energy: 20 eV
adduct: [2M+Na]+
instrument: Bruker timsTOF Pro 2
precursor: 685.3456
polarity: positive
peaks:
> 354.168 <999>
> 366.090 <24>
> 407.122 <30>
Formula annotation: C19H25NO4. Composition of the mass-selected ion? C38H50N2NaO8+. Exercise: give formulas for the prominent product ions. 354.168 C19H25NNaO4+.
